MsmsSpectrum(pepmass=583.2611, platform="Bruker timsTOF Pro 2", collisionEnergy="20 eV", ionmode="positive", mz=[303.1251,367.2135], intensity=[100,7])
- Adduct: [2M+Na]+
- Enter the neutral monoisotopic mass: 280.1358
- Deduce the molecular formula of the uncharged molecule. C13H20N4OS
- Identify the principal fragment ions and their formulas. 303.1251 C13H20N4NaOS+
